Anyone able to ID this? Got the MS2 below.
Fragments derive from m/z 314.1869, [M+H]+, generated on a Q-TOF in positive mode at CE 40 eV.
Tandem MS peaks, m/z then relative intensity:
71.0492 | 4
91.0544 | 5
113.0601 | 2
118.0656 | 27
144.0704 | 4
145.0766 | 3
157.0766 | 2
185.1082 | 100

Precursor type [M+H]+; M(neutral) = 314.1869 - 1.0073 = 313.1796 Da.
Filtering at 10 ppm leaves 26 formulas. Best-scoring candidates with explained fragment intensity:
C9H25FN7O2P +1.6 ppm, 77%
C18H23N3O2 +1.9 ppm, 97%
C8H21F2N9O2 +3.2 ppm, 76%
C16H28NO3P -3.4 ppm, 29%
C11H20FN9O +6.8 ppm, 94%
C18H23N3O2 is favoured by the fragmentation data (+1.9 ppm; RDBE 9).
Fragment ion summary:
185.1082 C12H13N2+, loss of C6H11NO2
144.0704 C9H8N2+, loss of C9H16NO2
71.0492 C4H7O+, loss of C14H17N3O
ID: CCC(NC(=O)CC1CCCO1)c1nc(-c2ccccc2)c[nH]1  FORMULA: C18H23N3O2
